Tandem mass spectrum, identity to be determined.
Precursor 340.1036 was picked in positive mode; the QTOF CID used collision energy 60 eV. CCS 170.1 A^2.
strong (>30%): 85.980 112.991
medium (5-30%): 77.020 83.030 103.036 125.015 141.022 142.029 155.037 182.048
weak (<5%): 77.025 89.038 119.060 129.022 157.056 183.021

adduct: [M+H]+
fragments: 182.048 C8H9ClN3+; 155.037 C7H8ClN2+; 112.991 C4H2ClN2+; 103.036 C5H5F2+
formula: C13H17ClF3N3O2
rdbe: 5
groups: amide, alcohol, pyrimidine, trifluoromethyl, aryl chloride
smiles: C(C)(C)c1ncc(Cl)c(C(=O)NC(CC)C(O)C(F)(F)F)n1
